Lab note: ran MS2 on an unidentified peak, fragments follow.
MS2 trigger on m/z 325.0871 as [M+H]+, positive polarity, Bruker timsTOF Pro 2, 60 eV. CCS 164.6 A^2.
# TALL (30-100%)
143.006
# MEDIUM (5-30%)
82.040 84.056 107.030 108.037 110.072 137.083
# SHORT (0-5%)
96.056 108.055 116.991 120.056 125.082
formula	C14H14ClFN4O2
smiles	O=C(Cc1c(F)cccc1Cl)NC1CCOC1c1ncn[nH]1
